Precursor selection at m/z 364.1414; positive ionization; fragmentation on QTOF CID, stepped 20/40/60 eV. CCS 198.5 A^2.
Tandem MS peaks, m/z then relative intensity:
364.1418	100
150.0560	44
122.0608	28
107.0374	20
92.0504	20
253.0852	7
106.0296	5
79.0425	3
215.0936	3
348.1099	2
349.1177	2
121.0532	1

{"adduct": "[M+H]+", "fragments": "215.0936 C11H11N4O+; 122.0608 C7H8NO+; 106.0296 C6H4NO+; 92.0504 C6H6N+; 79.0425 C5H5N+", "formula": "C19H17N5O3", "groups": "methoxy, benzene ring, pyridine, imidazole", "smiles": "COc1cncc(-c2nc(-c3cccc(-n4c(C)c[nH]c4=O)c3)no2)c1C"}
